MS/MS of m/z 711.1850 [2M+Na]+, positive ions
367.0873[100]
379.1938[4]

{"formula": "C18H14F2N2O3", "instrument": "Bruker timsTOF Pro 2", "collision_energy": "stepped 20/40/60 eV", "ccs": "259.9"}
